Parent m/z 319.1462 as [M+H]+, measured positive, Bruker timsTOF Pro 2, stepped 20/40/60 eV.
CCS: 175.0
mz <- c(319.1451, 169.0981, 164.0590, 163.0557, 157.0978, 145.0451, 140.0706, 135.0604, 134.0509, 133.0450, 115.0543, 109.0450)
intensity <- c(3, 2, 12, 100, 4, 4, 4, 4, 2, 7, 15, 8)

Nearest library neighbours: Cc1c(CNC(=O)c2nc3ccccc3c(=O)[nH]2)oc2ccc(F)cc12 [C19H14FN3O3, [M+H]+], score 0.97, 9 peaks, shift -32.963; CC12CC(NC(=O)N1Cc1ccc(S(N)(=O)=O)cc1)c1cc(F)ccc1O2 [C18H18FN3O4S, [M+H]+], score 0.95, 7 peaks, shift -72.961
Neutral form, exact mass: 318.1380
Formula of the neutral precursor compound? C17H19FN2O3
What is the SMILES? Cc1c(CNC(=O)C2CCN(C)C(=O)C2)oc2ccc(F)cc12
